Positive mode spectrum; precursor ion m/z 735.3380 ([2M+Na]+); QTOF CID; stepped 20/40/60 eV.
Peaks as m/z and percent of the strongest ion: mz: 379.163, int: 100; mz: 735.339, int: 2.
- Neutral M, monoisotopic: 356.1736
- What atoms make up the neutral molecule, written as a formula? C20H24N2O4
